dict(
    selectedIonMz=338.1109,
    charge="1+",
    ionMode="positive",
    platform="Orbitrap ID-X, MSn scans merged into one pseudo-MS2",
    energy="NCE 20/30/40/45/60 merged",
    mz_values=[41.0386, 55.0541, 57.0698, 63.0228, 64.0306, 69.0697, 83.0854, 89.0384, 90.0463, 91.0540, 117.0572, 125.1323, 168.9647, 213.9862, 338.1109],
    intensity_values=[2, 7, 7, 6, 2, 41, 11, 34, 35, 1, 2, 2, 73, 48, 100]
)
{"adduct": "[M+H]+", "formula": "C17H24BrNO", "diagnostic_ions": "57.0698 = butyl cation", "groups": "amide, benzene ring, aryl bromide", "smiles": "CC1CC(NC(=O)Cc2ccc(Br)cc2)CC(C)(C)C1"}
